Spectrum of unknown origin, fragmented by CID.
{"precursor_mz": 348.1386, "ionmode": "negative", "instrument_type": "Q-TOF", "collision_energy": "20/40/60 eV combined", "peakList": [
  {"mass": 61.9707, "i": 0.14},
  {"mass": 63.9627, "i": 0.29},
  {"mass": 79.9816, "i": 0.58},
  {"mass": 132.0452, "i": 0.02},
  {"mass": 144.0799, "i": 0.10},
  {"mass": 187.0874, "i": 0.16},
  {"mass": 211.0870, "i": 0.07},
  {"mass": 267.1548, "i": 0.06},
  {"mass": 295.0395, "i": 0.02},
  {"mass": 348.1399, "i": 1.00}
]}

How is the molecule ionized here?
[M-H]-
Elemental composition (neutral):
C17H23N3O3S
Proposed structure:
Cc1ccc2[nH]c(C(=O)N3CCCCC3CS(N)(=O)=O)cc2c1C
